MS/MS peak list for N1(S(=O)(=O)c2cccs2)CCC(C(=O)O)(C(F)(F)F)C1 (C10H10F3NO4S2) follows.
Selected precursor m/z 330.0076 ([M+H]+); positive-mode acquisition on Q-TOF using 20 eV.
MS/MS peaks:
146.0423 (10)
146.9577 (42)
166.0483 (22) C6H7F3NO+
182.0437 (2)
232.0408 (100)
266.0459 (3)
311.9979 (32) C10H9F3NO3S2+
330.0088 (20) C10H11F3NO4S2+
CCS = 157.7
